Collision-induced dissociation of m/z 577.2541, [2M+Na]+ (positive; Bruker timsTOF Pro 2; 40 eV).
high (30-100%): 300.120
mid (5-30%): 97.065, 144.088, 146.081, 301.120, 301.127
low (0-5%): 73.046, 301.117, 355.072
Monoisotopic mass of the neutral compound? 277.1314
Best-fit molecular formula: C15H19NO4
Formula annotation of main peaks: 300.120 C15H19NNaO4+; 146.081 C6H12NO3+; 97.065 C6H9O+
Report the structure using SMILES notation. C1(C)CN(C(=O)Cc2ccccc2C)CC(C(=O)O)O1
